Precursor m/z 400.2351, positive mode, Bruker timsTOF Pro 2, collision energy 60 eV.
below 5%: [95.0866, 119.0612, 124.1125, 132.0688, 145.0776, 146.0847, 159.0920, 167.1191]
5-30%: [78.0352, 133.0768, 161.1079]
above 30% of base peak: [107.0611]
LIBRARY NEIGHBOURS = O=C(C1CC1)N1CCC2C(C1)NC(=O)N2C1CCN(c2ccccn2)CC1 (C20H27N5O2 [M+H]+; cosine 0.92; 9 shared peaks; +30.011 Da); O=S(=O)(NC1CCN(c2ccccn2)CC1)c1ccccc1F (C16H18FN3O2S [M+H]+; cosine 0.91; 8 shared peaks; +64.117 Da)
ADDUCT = [M+H]+
NEUTRAL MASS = 399.2270
FORMULA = C21H29N5O3
SMILES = CC1CCCCC12NC(=O)N(CC(=O)NC1CCN(c3ccccn3)CC1)C2=O
